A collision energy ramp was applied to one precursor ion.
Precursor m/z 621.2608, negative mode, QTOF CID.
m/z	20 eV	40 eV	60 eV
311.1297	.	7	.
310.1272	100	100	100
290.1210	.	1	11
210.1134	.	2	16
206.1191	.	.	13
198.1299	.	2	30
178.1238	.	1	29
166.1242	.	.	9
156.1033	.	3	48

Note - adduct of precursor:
[2M-H]-
Annotated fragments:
310.1272 C13H19F3NO4-; 290.1210 C13H18F2NO4-; 210.1134 C11H16NO3-; 206.1191 C12H16NO2-; 178.1238 C11H16NO-; 156.1033 C8H14NO2-
Elemental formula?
C13H20F3NO4
Structure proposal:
CC(OCC(F)(F)F)C(=O)N1CCCCC1CCC(=O)O
